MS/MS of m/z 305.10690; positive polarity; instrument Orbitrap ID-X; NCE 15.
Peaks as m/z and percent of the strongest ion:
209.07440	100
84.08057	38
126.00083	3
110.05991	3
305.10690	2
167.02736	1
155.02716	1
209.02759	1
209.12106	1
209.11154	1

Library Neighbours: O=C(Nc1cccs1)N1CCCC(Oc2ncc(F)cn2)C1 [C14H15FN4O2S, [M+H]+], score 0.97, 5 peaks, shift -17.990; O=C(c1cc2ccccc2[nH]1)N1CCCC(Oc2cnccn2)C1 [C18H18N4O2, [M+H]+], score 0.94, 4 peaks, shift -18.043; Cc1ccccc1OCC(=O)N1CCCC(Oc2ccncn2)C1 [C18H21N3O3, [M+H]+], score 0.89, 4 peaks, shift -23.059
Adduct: [M+H]+
Neutral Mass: 304.0994
Formula: C14H16N4O2S
Smiles: O=C(Nc1cccs1)N1CCCC(Oc2cccnn2)C1
Name: 3-(pyridazin-3-yloxy)-N-(thiophen-2-yl)piperidine-1-carboxamide
